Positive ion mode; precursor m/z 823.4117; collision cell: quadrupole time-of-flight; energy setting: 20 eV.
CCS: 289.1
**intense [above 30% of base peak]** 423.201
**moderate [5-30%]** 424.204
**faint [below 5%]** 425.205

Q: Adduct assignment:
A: [2M+Na]+
Q: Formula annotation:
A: C21H28N4O4
